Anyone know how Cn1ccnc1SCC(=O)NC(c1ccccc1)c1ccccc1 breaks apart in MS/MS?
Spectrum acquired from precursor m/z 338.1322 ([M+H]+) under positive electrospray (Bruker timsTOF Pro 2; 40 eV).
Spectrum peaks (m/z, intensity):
[[127.032, 4] "C5H7N2S+",[152.062, 16],[155.028, 3] "C6H7N2OS+",[165.070, 16] "C13H9+",[166.077, 8] "C13H10+",[167.086, 100] "C13H11+"]
